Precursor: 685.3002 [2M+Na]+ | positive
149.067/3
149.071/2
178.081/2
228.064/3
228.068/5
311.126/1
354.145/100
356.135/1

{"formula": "C15H18FN7O", "fragments": "354.145 C15H18FN7NaO+", "smiles": "c1(CNc2ccc(F)c(-n3nnnc3C)c2)noc(C(C)(C)C)n1", "instrument": "Bruker timsTOF Pro 2", "collision_energy": "40 eV", "ccs": "250.3"}
